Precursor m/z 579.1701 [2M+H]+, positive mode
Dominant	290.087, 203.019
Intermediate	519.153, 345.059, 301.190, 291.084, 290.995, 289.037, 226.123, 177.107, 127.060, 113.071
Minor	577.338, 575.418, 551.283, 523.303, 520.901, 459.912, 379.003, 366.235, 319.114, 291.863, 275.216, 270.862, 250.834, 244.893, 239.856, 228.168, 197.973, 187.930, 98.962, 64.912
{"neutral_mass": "289.0806", "formula": "C12H19NO3S2", "fragments": "290.087 C12H20NO3S2+; 203.019 C8H11O2S2+", "groups": "alcohol; sulfonamide; thiophene", "smiles": "CC1(O)CN(S(=O)(=O)c2ccc(C(C)(C)C)s2)C1", "name": "1-[(5-tert-butylthiophen-2-yl)sulfonyl]-3-methylazetidin-3-ol", "instrument": "Bruker timsTOF Pro 2", "collision_energy": "20/40/60 eV combined", "ccs": "224.1"}
